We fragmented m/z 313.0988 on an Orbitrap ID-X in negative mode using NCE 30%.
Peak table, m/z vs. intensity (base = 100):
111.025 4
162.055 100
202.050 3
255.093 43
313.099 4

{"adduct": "[M-H]-", "formula": "C17H15FN2O3", "smiles": "O=C(COc1cccc2c1CCNC2=O)Nc1ccc(F)cc1"}
